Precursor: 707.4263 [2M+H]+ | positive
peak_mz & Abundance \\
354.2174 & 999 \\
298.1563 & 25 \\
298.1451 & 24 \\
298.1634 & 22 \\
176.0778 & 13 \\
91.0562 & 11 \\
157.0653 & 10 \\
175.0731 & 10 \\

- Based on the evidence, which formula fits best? C21H27N3O2
- Assigned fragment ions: 354.2174 C21H28N3O2+
- Deduced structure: CC(C)Cn1ncc(NC(=O)c2cccc(C3CCOC3)c2)c1C1CC1
- MS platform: Bruker timsTOF Pro 2
- Which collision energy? 20/40/60 eV combined
- Collision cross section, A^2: 283.7
